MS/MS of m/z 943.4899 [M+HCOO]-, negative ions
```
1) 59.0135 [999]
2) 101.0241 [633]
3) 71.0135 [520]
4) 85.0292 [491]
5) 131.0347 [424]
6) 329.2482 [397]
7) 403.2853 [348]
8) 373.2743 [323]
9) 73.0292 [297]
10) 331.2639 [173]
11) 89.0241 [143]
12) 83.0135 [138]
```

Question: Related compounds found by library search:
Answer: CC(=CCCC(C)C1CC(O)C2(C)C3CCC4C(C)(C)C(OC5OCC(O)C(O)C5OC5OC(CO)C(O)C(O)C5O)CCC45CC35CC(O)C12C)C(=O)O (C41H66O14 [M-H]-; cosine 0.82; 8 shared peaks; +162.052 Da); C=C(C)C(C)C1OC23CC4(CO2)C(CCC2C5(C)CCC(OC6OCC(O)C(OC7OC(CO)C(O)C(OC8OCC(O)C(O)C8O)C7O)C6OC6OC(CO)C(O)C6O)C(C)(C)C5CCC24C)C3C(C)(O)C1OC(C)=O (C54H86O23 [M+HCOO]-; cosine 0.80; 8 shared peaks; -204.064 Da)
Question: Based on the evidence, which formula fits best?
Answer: C46H74O17
Question: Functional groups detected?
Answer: aldehyde; alcohol; glycoside; steroid-type tetracycle
Question: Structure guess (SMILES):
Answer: CC1(C)C(OC2OCC(O)C(OC3OCC(O)C(O)C3O)C2OC2OC(C)C(O)C(O)C2O)CCC2(C=O)C1CCC1(C)C2CCC2C(C3(O)CC(C=C(C)C)OC3O)CCC21C
Question: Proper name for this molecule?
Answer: Gypenoside A
Question: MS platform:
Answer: Orbitrap ID-X
Question: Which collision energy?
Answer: NCE 15/20/60 merged
